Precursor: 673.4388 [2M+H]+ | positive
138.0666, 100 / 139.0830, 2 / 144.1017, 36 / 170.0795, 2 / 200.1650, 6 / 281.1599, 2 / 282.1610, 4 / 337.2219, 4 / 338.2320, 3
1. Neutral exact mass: 336.2161
2. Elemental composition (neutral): C17H28N4O3
3. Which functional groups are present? ester; urea; piperidine; pyrazole
4. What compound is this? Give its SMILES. Cc1cc(NC(=O)N2CC(C(=O)OC(C)(C)C)CCC2C)n(C)n1
5. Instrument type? Bruker timsTOF Pro 2
6. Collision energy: 60 eV
7. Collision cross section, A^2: 276.8
